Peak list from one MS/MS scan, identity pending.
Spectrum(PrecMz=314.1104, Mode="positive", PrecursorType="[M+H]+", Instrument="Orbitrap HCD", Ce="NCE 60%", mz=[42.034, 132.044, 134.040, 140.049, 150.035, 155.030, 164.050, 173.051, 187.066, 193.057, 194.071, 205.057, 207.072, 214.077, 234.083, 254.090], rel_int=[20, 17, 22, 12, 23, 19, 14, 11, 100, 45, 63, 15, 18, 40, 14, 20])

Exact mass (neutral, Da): 313.1038
Molecular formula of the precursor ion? C14H15F3N3O2+
Main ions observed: 254.090 C12H11F3N3+, 234.083 C12H10F2N3+, 194.071 C12H8N3+, 155.030 C8H5F2O+, 132.044 C8H6NO+, 42.034 C2H4N+
Propose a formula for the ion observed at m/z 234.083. C12H10F2N3+
So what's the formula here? C14H14F3N3O2
Deduced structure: COC(C(=O)Nc1cnn(C)c1)c1ccccc1C(F)(F)F
